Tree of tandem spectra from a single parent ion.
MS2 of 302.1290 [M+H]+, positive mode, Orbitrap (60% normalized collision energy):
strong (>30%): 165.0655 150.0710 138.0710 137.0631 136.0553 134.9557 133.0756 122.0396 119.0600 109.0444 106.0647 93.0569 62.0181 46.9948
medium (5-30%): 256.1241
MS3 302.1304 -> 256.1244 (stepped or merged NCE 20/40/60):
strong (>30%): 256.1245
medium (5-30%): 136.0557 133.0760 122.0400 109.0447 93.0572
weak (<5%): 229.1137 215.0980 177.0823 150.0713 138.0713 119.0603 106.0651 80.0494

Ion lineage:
C16H17FN3O2+ -(CH2O2)-> C15H15FN3+
{"formula": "C16H16FN3O2", "smiles": "O=C(O)c1cccc(N2CCN(c3ccc(F)cc3)CC2)n1"}
